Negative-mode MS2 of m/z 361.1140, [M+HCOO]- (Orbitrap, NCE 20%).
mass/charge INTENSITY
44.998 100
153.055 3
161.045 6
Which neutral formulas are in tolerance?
C14H20O8 (-0.1 ppm), C9H17N8O3P (-1.0 ppm), C8H21FN6O2S2 (+2.1 ppm), C11H21FO9 (-3.7 ppm), C13H24ClF2O2P (-4.0 ppm); 27 CHNOPSFCl formulas within 5 ppm
What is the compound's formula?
C14H20O8
Elemental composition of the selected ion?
C15H21O10-
Top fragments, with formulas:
161.045 C6H9O5-, 153.055 C8H9O3-, 44.998 CHO2-
What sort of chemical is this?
Organooxygen compounds / Carbohydrates and carbohydrate conjugates
Annotated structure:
COc1ccc(OC2OC(CO)C(O)C(O)C2O)cc1OC
Identified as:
3,4-Dimethoxyphenyl beta-D-glucoside
